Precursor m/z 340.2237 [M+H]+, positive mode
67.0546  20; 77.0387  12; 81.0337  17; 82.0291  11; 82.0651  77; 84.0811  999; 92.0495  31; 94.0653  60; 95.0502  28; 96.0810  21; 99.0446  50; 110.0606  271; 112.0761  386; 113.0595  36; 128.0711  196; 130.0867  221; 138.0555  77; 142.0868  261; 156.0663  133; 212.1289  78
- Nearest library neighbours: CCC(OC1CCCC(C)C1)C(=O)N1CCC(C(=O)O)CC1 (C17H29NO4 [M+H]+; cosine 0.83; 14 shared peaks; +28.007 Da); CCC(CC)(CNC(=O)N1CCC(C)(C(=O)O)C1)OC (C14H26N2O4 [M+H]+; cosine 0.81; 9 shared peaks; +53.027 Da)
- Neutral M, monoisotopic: 339.2158
- Molecular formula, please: C17H29N3O4
- Determine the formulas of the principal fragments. 212.1289 C11H18NO3+, 156.0663 C7H10NO3+, 142.0868 C7H12NO2+, 130.0867 C6H12NO2+, 128.0711 C6H10NO2+, 112.0761 C6H10NO+, 110.0606 C6H8NO+, 84.0811 C5H10N+
- Identify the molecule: 1-{1-[(2-methylpropyl)carbamoyl]piperidine-3-carbonyl}piperidine-4-carboxylic acid
- What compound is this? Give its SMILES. CC(C)CNC(=O)N1CCCC(C(=O)N2CCC(C(=O)O)CC2)C1
- Instrument: Bruker timsTOF Pro 2
- CE: 60 eV
- CCS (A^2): 186.7
